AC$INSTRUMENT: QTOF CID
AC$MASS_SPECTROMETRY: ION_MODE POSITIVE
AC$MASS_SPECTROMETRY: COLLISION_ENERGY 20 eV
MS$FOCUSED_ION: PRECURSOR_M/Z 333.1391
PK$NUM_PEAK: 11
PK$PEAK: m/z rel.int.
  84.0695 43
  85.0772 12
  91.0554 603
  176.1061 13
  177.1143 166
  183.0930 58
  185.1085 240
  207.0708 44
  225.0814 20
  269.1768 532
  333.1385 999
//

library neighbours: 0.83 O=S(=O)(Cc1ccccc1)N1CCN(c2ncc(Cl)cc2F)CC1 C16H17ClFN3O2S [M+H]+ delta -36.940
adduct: [M+H]+
formula: C16H20N4O2S
fragments: 207.0708 C9H11N4S+, 177.1143 C9H13N4+, 91.0554 C7H7+, 84.0695 C4H8N2+
groups: tertiary amine, sulfonamide, benzene ring, piperazine
smiles: O=S(=O)(Cc1ccccc1)N1CCN(Cc2cnccn2)CC1
